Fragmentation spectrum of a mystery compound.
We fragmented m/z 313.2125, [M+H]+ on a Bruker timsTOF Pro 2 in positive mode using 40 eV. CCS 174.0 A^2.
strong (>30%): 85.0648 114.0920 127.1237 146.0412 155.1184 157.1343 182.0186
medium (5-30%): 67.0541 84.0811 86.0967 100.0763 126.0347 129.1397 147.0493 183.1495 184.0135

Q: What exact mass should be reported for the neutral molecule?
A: 312.2049
Q: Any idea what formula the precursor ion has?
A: C16H29N2O4+
Q: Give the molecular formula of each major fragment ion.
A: 157.1343 C8H17N2O+; 155.1184 C8H15N2O+; 127.1237 C7H15N2+; 114.0920 C6H12NO+; 100.0763 C5H10NO+; 86.0967 C5H12N+; 85.0648 C5H9O+; 67.0541 C5H7+
Q: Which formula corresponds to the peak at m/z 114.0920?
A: C6H12NO+
Q: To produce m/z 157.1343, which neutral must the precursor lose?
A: C8H12O3
Q: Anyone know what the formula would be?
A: C16H28N2O4
Q: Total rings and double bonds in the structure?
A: 4
Q: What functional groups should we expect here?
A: amide; lactam; piperazine
Q: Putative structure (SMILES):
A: CC(OCC1CCCO1)C(=O)N1C(C)C(=O)N(C)C(C)C1C
